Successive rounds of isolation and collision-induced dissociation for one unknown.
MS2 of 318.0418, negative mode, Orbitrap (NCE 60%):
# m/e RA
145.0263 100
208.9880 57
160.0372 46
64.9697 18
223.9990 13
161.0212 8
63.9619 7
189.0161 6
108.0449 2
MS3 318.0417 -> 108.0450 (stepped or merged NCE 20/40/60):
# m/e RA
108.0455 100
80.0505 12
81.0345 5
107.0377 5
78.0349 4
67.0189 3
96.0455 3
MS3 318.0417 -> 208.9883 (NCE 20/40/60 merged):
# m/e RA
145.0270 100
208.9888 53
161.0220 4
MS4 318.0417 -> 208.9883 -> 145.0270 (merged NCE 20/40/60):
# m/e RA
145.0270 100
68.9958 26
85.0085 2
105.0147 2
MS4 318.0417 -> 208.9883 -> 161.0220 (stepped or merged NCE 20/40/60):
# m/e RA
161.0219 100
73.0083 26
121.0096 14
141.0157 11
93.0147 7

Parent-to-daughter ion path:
C13H11F3NO3S- -(C7H5F3O2S)-> C6H6NO-
adduct	[M-H]-
formula	C13H12F3NO3S
smiles	O=S(=O)(NCCc1ccoc1)c1cccc(C(F)(F)F)c1
